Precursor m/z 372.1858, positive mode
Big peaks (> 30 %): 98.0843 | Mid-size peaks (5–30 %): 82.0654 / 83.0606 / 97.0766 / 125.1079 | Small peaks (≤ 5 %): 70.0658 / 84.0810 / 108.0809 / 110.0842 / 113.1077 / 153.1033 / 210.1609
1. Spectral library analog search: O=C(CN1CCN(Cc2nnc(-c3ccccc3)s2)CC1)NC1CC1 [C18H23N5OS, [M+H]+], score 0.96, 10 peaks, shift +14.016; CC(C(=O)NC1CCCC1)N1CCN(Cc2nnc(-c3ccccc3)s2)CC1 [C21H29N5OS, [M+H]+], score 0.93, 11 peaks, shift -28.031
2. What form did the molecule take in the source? [M+H]+
3. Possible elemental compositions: C19H25N5OS (+1.5 ppm), C17H27FN3O3P (+3.0 ppm), C16H23F2N5O3 (+4.4 ppm), C8H22F5N9O2 (-8.5 ppm); 56 CHNOPSFCl formulas within 10 ppm
4. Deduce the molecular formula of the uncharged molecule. C19H25N5OS
5. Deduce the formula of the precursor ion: C19H26N5OS+
6. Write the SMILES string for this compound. CC(C(=O)NC1CC1)N1CCN(Cc2nnc(-c3ccccc3)s2)CC1
7. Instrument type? Bruker timsTOF Pro 2
8. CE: 60 eV
9. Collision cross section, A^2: 193.1
